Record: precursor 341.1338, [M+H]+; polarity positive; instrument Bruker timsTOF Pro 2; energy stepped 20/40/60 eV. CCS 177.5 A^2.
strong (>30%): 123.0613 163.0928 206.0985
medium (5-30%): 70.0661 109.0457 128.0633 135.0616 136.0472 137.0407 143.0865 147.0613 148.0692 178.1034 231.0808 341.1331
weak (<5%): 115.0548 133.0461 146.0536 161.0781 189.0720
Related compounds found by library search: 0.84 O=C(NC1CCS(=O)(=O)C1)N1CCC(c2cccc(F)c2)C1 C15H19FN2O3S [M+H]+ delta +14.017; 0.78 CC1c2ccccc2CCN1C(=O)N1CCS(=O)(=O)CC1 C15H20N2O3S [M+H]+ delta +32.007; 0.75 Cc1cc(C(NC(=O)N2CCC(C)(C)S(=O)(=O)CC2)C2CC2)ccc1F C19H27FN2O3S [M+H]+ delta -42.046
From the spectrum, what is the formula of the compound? C16H21FN2O3S
Structure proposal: Cc1cc(F)ccc1C1CCCN1C(=O)NC1CCS(=O)(=O)C1
